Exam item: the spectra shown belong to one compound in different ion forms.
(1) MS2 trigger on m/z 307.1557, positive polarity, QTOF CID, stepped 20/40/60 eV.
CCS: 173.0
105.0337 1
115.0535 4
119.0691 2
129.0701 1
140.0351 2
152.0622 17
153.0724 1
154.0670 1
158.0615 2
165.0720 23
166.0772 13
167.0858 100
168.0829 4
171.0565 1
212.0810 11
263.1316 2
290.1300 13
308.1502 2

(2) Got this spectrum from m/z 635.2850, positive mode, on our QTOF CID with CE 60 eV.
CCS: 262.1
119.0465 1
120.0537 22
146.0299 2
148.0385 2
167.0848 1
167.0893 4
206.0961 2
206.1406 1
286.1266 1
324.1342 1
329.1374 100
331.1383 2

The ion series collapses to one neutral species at 306.1484 from 307.1557 as [M+H]+; 306.1479 from 635.2850 as [2M+Na]+.
Q: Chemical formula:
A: C18H18N4O
Q: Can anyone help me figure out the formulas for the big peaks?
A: from the [2M+Na]+ precursor, 329.1374 C18H18N4NaO+, 120.0537 C4H7N3Na+
Q: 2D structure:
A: Cn1ccc(NC(=O)NC(c2ccccc2)c2ccccc2)n1
Q: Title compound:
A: 1-(diphenylmethyl)-3-(1-methyl-1H-pyrazol-3-yl)urea
